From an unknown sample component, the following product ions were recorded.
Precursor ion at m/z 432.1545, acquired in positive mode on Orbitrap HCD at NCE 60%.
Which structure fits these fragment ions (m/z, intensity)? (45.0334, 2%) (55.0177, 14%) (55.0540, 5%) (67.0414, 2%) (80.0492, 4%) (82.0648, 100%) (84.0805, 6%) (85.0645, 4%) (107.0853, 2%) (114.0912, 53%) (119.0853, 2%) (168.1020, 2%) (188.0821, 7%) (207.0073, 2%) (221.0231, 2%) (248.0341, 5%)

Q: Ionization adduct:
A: [M+H]+
Q: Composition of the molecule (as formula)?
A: C19H22ClN7O3
Q: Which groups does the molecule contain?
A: amide, methoxy, pyrrolidine, pyrazole, pyrimidine, aryl chloride
Q: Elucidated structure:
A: C=CC(=O)N1CC(COc2nc(Nc3cnn(C)c3)nc3[nH]cc(Cl)c23)C(OC)C1
